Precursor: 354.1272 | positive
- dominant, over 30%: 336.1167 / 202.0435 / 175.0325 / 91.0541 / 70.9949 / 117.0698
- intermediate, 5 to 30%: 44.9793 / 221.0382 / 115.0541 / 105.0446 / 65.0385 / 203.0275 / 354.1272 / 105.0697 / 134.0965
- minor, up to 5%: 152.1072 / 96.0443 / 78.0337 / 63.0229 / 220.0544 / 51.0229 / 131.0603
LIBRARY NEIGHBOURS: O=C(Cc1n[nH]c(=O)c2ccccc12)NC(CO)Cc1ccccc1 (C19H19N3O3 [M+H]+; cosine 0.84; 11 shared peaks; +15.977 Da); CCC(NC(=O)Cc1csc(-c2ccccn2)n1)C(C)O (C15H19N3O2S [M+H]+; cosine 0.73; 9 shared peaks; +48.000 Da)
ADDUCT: [M+H]+
FORMULA: C19H19N3O2S
PRECURSOR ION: C19H20N3O2S+
FRAGMENTS: 336.1167 C19H18N3OS+, 203.0275 C10H7N2OS+, 202.0435 C10H8N3S+, 175.0325 C9H7N2S+, 117.0698 C9H9+, 115.0541 C9H7+, 105.0697 C8H9+, 91.0541 C7H7+
SMILES: O=C(Cc1csc(-c2ccccn2)n1)NC(CO)Cc1ccccc1
INSTRUMENT: Orbitrap ID-X, MSn scans merged into one pseudo-MS2
COLLISION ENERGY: stepped or merged NCE 20/30/40/60
